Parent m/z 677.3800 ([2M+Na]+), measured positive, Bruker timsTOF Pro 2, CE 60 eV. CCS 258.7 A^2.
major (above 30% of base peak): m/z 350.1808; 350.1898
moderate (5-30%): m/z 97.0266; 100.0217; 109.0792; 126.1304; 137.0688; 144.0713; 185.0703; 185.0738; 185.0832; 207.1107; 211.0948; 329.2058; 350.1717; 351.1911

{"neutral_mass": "327.1947", "formula": "C19H25N3O2", "rdbe": "9", "groups": "amide; alcohol; benzene ring; pyrazole", "smiles": "Cn1cc(C(=O)N2CCC(O)CC(C)(C)C2)c(-c2ccccc2)n1"}
